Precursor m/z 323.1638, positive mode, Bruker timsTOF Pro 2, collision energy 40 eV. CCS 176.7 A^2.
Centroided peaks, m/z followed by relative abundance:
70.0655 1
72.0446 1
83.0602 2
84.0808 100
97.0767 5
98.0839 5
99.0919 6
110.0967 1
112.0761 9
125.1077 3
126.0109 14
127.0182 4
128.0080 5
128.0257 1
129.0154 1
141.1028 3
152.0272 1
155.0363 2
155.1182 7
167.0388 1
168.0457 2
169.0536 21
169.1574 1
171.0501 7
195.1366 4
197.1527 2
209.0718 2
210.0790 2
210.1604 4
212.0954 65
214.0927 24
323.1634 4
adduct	[M+H]+
neutral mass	322.1560
formula	C16H23ClN4O
fragments	212.0954 C10H15ClN3+; 169.0536 C8H10ClN2+; 84.0808 C5H10N+
smiles	O=C1NCCCCC1N1CCN(Cc2ccc(Cl)cn2)CC1
